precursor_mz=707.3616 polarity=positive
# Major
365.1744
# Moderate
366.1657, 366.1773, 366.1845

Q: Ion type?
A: [2M+Na]+
Q: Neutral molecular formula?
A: C19H23FN4O
Q: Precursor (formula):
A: C38H46F2N8NaO2+
Q: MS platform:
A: Bruker timsTOF Pro 2
Q: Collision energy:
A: 20 eV
Q: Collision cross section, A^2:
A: 271.8
